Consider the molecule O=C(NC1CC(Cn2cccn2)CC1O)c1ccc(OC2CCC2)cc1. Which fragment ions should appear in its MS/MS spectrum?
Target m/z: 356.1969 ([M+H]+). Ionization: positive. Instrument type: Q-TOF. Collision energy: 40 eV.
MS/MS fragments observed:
High, >30%: 121.0288
Mid, 5-30%: 69.0454, 79.0547, 175.0755
Low, <5%: 77.0393, 93.0340, 138.0553
